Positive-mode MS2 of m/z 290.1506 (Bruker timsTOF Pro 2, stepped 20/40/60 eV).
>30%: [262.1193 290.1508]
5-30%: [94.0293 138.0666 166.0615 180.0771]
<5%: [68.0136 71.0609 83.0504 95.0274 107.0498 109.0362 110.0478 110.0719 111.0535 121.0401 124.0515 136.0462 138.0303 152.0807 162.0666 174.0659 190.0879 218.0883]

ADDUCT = [M+H]+
NEUTRAL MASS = 289.1426
FRAGMENTS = 262.1193 C13H16N3O3+; 180.0771 C8H10N3O2+; 166.0615 C7H8N3O2+; 138.0666 C6H8N3O+; 94.0293 C5H4NO+
FORMULA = C15H19N3O3
SMILES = CCOc1cc(N2CCOC(c3ccc(C)o3)C2)ncn1
